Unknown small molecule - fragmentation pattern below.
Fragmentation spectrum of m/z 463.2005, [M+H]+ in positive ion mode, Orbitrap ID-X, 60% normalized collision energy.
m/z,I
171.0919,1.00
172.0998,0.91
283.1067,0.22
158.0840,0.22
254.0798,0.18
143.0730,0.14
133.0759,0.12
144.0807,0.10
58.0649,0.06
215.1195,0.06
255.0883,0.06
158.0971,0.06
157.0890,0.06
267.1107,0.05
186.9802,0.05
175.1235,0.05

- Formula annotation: C25H26F4N2O2
- Resolved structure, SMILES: c1(F)cc2c(c(C(C)(C)CC(O)(CNc3cccc4nc(C)ccc34)C(F)(F)F)c1)OCC2
- Proper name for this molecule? Mapracorat
